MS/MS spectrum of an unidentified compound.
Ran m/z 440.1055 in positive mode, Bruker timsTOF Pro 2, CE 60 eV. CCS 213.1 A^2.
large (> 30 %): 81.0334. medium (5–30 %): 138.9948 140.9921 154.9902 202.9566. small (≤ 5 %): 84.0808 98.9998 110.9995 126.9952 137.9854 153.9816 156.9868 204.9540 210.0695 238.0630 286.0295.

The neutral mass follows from [M+H]+ as 440.1055 - 1.0073 = 439.0982 Da.
Elemental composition C19H22ClN3O5S (+3.1 ppm, RDBE 10), picked from 270 formulas within 10 ppm.
Top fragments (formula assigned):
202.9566 C7H4ClO3S+, loss of C12H19N3O2
138.9948 C7H4ClO+, loss of C12H19N3O4S
110.9995 C6H4Cl+, loss of C13H19N3O5S
81.0334 C5H5O+, loss of C14H18ClN3O4S
These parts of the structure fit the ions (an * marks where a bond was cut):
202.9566 *C(=O)c1cc(S(*)(=O)=O)ccc1Cl
138.9948 *C(=O)c1cc(*)ccc1Cl
110.9995 *c1ccc(Cl)c(*)c1
81.0334 *Cc1ccco1
Identified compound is 2-{[2-chloro-5-(piperidine-1-sulfonyl)phenyl]formamido}-N-[(furan-2-yl)methyl]acetamide; C19H22ClN3O5S; O=C(CNC(=O)c1cc(S(=O)(=O)N2CCCCC2)ccc1Cl)NCc1ccco1
